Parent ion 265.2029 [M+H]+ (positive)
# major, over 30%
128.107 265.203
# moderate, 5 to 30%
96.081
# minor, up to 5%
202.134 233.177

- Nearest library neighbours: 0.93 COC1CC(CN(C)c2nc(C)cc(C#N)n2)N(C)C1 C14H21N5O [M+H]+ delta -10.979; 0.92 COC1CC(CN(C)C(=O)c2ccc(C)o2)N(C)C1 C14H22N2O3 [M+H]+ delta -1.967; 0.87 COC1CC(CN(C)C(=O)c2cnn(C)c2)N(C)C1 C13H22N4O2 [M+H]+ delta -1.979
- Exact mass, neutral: 264.1950
- Possible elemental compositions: C14H24N4O (+2.3 ppm), C12H29N2O2P (-3.9 ppm), C13H28O5 (+7.4 ppm), C7H21FN10 (+8.2 ppm); 6 CHNOPSFCl formulas within 10 ppm
- So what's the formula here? C14H24N4O
- If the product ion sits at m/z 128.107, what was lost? C7H11N3
- Can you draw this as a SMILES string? COC1CC(CN(C)c2ncc(C)c(C)n2)N(C)C1
- Instrument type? Bruker timsTOF Pro 2
- Which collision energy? 20 eV
- CCS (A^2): 158.3
